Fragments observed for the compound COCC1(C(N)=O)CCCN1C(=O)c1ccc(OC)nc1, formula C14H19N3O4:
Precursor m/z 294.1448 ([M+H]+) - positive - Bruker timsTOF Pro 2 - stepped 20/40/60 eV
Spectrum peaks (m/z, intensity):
78.034 3
80.050 5
82.065 3
93.021 4
95.013 10
108.045 13
109.052 16
114.092 5
136.040 100
138.054 9
249.124 23
294.145 44
CCS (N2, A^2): 167.1
